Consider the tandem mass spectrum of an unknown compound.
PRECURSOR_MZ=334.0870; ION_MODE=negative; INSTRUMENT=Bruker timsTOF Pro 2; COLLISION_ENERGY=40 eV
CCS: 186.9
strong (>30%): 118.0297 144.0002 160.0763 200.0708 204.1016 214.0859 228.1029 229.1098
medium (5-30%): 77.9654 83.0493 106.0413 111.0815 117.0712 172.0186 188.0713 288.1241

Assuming [M-H]-, subtracting the adduct gives 334.0870 + 1.0073 = 335.0943 Da for the neutral.
Of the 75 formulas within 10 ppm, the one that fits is C15H17N3O4S (+0.9 ppm, RDBE 9).
How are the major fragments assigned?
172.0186 C5H6N3O2S-, loss of C10H10O2
160.0763 C10H10NO-, loss of C5H6N2O3S
144.0002 C4H4N2O2S-, loss of C11H12NO2
117.0712 C9H9-, loss of C6H7N3O4S
83.0493 C5H7O-, loss of C10H9N3O3S
77.9654 NO2S-, loss of C15H16N2O2
Candidate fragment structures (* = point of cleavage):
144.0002 *S(=O)(=O)c1cn[nH]c1C
The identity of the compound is c1(S(=O)(=O)N2CC(C(=O)O)C(c3ccccc3)C2)cn[nH]c1C, formula C15H17N3O4S.
